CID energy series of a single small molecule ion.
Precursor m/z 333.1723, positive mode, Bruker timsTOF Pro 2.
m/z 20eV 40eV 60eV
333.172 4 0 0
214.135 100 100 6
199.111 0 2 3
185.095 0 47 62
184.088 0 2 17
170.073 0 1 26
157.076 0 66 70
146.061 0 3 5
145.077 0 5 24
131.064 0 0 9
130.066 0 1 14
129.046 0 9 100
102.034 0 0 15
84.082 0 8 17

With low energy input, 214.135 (C13H16N3+) is the prominent product ion; with high energy input, 129.046 (C8H5N2+) is.
1. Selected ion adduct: [M+H]+
2. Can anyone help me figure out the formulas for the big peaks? 214.135 C13H16N3+, 184.088 C11H10N3+, 170.073 C10H8N3+, 157.076 C10H9N2+, 145.077 C9H9N2+, 130.066 C9H8N+, 129.046 C8H5N2+, 102.034 C7H4N+
3. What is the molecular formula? C20H20N4O
4. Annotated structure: CC(c1nc2ccccc2o1)N1CCN(c2ccccc2C#N)CC1
